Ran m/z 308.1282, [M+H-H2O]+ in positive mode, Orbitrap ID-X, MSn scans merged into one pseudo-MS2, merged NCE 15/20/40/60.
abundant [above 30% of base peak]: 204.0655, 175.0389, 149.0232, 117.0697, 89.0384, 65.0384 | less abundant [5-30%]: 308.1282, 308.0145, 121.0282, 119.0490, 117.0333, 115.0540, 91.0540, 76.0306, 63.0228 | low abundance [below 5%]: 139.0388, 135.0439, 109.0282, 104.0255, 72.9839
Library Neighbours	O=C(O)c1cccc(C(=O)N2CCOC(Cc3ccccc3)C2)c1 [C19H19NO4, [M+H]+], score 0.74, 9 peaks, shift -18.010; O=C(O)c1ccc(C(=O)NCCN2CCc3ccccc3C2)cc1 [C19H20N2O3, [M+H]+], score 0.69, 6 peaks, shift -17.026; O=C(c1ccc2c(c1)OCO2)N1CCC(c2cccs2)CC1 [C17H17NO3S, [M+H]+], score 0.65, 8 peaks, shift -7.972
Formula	C19H19NO4
Diagnostic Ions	91.0540 = benzyl/tropylium
Smiles	COc1cccc2cc(C(=O)NCCC(O)c3ccccc3)oc12
